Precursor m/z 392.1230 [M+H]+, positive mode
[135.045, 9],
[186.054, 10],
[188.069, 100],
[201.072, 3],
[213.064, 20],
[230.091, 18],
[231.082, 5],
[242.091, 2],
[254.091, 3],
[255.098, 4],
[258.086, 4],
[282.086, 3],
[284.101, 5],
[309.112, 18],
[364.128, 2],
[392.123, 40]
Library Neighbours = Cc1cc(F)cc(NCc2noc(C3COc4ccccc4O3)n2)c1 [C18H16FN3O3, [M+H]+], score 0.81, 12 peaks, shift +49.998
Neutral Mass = 391.1144
Formula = C19H16F3N3O3
Fragments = 284.101 C13H13F3N3O+, 282.086 C13H11F3N3O+, 258.086 C11H11F3N3O+, 254.091 C12H11F3N3+, 230.091 C10H11F3N3+, 188.069 C9H9F3N+, 186.054 C9H7F3N+
Groups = aniline nitrogen, benzene ring, trifluoromethyl
Smiles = FC(F)(F)Cc1cccc(NCc2noc(C3COc4ccccc4O3)n2)c1
Name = N-{[5-(2,3-dihydro-1,4-benzodioxin-2-yl)-1,2,4-oxadiazol-3-yl]methyl}-3-(2,2,2-trifluoroethyl)aniline
Instrument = Bruker timsTOF Pro 2
Collision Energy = 20 eV
Ccs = 186.5
